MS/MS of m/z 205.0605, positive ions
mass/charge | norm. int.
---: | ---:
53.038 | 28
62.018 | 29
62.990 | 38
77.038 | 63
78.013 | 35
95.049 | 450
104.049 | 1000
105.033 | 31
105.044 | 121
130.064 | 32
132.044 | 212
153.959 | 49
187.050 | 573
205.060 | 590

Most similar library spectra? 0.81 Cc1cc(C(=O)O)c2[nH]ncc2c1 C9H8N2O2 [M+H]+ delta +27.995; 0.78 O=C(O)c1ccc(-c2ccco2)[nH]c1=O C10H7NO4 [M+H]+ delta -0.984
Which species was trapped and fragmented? [M+H]+
MONOISOTOPIC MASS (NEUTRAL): 204.0535
Formulas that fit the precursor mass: C8H10F2N2S (-0.3 ppm), C10H8N2O3 (-1.3 ppm), C7H12ClF3O (+1.7 ppm); 5 CHNOPSFCl formulas within 5 ppm
Determine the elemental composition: C10H8N2O3
Elemental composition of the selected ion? C10H9N2O3+
For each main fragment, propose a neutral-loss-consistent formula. 187.050 C10H7N2O2+; 77.038 C6H5+
Which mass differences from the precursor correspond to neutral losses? H2O (water) to 187.050
Substructure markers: 77.038 = phenyl
Which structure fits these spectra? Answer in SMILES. O=C(O)c1nn(-c2ccccc2)cc1O
MS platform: Orbitrap ID-X
Which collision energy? 45% (normalized)
